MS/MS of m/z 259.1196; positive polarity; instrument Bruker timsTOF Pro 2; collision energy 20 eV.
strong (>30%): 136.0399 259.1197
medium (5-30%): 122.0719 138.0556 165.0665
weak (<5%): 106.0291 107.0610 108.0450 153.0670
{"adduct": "[M+H]+", "neutral_mass": "258.1117", "precursor_ion": "C13H15N4O2+", "fragments": "165.0665 C8H9N2O2+, 138.0556 C7H8NO2+, 136.0399 C7H6NO2+, 122.0719 C6H8N3+, 107.0610 C6H7N2+", "formula": "C13H14N4O2", "rdbe": "9", "groups": "amide, methoxy, pyridine, pyrazole", "smiles": "COc1ccc(C(=O)N2CCc3[nH]ncc3C2)cn1"}
